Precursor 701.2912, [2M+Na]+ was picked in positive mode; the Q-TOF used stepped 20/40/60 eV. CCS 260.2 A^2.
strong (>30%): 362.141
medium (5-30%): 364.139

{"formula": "C17H25NO4S", "precursor_ion": "C34H50N2NaO8S2+", "fragments": "362.141 C17H25NNaO4S+"}
